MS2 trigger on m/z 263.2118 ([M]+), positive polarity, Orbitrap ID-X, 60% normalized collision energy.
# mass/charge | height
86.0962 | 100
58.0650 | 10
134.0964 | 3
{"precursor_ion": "C16H27N2O+", "fragments": "86.0962 C5H12N+", "formula": "C16H27N2O+", "class": "Organic acids and derivatives > Carboxylic acids and derivatives > Amino acids, peptides, and analogues", "groups": "amide, quaternary ammonium, benzene ring", "smiles": "CC[N+](CC)(CC)CC(=O)Nc1c(C)cccc1C"}
